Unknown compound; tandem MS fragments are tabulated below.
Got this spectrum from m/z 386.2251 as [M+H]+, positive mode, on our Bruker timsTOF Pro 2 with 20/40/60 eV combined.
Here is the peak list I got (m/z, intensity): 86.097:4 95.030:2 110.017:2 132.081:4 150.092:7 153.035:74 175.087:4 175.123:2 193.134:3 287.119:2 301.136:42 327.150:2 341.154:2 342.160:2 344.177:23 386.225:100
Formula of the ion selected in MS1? C22H29FN3O2+. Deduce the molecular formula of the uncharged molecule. C22H28FN3O2. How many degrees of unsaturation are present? 10. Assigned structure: COc1ccc(C(=O)Nc2cc(C)cc(N3CCN(C(C)C)CC3)c2)c(F)c1.
